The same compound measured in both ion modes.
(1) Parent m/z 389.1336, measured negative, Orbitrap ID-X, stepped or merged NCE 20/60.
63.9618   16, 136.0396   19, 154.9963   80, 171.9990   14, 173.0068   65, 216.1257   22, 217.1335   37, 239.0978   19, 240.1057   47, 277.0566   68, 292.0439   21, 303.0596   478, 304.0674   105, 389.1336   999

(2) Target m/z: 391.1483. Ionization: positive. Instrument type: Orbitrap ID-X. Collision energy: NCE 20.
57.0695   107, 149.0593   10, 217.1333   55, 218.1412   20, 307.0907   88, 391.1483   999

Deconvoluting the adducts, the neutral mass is 390.1409 from 389.1336 as [M-H]-, 390.1410 from 391.1483 as [M+H]+.
1. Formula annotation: C20H23FN2O3S
2. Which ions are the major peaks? from the [M+H]+ precursor, 307.0907 C15H16FN2O2S+; 217.1333 C13H17N2O+; 57.0695 C4H9+
3. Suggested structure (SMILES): Cc1cc(F)ccc1S(=O)(=O)Nc1ccc2c(c1)N(C(=O)C(C)(C)C)CC2
